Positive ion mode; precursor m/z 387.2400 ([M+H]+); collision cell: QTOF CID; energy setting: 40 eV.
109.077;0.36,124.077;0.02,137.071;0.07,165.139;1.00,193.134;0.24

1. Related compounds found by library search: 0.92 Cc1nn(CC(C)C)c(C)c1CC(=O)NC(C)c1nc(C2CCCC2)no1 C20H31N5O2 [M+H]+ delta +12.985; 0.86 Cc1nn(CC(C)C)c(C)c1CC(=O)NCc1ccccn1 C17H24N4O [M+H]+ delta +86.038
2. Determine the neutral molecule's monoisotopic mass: 386.2318
3. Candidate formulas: C16H33F3N4OS (0.0 ppm), C21H30N4O3 (+2.4 ppm), C20H35ClF4 (-9.4 ppm); 52 CHNOPSFCl formulas within 10 ppm
4. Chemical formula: C21H30N4O3
5. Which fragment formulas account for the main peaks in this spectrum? 193.134 C11H17N2O+, 165.139 C10H17N2+, 109.077 C6H9N2+
6. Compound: 2-{2-[3,5-dimethyl-1-(2-methylpropyl)-1H-pyrazol-4-yl]-N-methylacetamido}-N-(4-methoxyphenyl)acetamide
7. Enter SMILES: COc1ccc(NC(=O)CN(C)C(=O)Cc2c(C)nn(CC(C)C)c2C)cc1
